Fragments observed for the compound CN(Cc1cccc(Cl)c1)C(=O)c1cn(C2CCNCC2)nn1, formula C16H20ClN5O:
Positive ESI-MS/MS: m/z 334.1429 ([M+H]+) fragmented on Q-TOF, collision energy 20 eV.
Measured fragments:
>30%:
84.082, 334.144
5-30%:
82.066, 125.016, 151.087, 156.058, 208.053, 223.064, 234.069, 251.070, 263.095
